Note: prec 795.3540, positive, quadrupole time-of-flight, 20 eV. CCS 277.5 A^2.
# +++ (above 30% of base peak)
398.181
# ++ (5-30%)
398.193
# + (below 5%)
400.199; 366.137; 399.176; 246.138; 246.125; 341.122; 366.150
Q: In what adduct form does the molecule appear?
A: [2M+H]+
Q: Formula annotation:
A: C20H23N5O4
Q: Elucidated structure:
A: O=C(NCc1ccccc1[N+](=O)[O-])C1CCC(=O)N(C2CC2)C1c1ccnn1C
